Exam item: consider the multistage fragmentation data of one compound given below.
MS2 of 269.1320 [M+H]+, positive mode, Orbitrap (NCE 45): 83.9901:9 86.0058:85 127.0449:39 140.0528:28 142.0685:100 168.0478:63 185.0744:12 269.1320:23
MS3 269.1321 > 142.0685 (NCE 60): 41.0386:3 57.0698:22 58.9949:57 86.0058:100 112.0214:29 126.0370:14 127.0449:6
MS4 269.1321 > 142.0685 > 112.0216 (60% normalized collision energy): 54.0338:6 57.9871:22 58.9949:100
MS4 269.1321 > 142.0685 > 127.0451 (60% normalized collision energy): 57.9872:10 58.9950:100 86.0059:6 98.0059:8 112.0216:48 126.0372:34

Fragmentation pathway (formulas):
C13H21N2O2S+ -(C6H9NO2)-> C7H12NS+ -(C2H6)-> C5H6NS+
C13H21N2O2S+ -(C6H9NO2)-> C7H12NS+ -(CH3)-> C6H9NS+
- what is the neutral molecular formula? C13H20N2O2S
- Structure, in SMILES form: CC(C)(C)c1ncc(C(=O)NCC2CCCO2)s1
